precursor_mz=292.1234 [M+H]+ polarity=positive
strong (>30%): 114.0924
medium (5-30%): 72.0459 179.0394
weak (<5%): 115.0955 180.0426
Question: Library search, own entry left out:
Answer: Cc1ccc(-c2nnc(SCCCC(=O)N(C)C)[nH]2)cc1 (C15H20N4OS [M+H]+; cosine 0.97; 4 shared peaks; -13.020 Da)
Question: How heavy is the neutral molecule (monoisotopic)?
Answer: 291.1154
Question: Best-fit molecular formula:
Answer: C13H17N5OS
Question: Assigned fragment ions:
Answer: 179.0394 C7H7N4S+; 114.0924 C6H12NO+; 72.0459 C3H6NO+
Question: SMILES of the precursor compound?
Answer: CN(C)C(=O)CCCSc1n[nH]c(-c2cccnc2)n1
Question: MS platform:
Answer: Bruker timsTOF Pro 2
Question: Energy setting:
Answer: 40 eV
Question: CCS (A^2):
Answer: 174.4
